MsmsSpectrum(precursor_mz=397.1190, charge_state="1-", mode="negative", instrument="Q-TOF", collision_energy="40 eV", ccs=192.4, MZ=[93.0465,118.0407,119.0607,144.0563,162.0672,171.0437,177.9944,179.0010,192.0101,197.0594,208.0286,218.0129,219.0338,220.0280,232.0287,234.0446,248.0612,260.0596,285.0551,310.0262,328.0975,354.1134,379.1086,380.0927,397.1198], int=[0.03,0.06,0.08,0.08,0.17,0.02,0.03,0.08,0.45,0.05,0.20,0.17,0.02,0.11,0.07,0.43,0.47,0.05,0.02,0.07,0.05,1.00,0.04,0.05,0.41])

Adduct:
[M-H]-
Neutral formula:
C19H19ClN6O2
Give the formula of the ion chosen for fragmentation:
C19H18ClN6O2-
Give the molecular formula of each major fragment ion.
354.1134 C18H17ClN5O-, 248.0612 C12H11ClN3O-, 234.0446 C11H9ClN3O-, 220.0280 C10H7ClN3O-, 218.0129 C10H5ClN3O-, 208.0286 C9H7ClN3O-, 179.0010 C8H4ClN2O-, 162.0672 C8H8N3O-
Putative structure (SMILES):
NC(=O)c1cccnc1N1CCN(Cc2nc3ccc(Cl)cc3c(=O)[nH]2)CC1
Substance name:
2-{4-[(6-chloro-4-oxo-3,4-dihydroquinazolin-2-yl)methyl]piperazin-1-yl}pyridine-3-carboxamide
